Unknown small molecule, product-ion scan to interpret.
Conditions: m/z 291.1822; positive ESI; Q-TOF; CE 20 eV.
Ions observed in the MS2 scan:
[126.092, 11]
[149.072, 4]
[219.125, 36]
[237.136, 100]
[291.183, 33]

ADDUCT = [M+H]+
FORMULA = C15H22N4O2
SMILES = CN1CCC(CNC(=O)c2ccnn2C2CCC2)CC1=O
